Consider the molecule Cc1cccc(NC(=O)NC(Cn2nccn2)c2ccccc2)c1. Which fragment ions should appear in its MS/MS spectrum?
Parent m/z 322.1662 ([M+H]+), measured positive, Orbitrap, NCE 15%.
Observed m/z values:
**low (<5%)** 253.1336
**mid (5-30%)** 322.1658, 215.0930, 151.0867
**high (>30%)** 189.1136, 172.0870, 108.0808
